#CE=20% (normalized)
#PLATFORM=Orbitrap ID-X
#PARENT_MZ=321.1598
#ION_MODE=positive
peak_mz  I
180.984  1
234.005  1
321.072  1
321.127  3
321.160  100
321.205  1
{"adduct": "[M+H]+", "candidate_formulas": "C20H20N2O2 (+0.1 ppm), C15H21ClN6 (+2.8 ppm), C9H23ClF2N6O2 (-4.3 ppm); 18 CHNOPSFCl formulas within 5 ppm", "formula": "C20H20N2O2"}
